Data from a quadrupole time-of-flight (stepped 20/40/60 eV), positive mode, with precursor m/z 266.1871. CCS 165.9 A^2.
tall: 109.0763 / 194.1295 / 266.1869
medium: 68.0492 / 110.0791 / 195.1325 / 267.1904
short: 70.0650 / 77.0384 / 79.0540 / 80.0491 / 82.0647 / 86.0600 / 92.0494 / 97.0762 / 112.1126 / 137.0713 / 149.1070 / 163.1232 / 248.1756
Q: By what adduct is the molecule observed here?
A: [M+H]+
Q: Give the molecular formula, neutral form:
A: C14H23N3O2
Q: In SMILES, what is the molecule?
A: Cc1cc(C)n(CC(=O)N2CC(C)OCC2(C)C)n1
